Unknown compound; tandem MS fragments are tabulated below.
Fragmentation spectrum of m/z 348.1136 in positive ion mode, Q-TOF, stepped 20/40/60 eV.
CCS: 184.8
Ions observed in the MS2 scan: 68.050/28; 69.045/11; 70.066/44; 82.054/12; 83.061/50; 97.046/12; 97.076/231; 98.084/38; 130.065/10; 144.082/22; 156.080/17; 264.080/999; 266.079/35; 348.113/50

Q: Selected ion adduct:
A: [M+H]+
Q: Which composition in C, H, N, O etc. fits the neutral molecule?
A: C15H17N5O3S
Q: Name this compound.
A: 3-({4-[(5-methyl-1,2,4-oxadiazol-3-yl)methyl]piperazin-1-yl}sulfonyl)benzonitrile
Q: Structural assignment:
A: Cc1nc(CN2CCN(S(=O)(=O)c3cccc(C#N)c3)CC2)no1
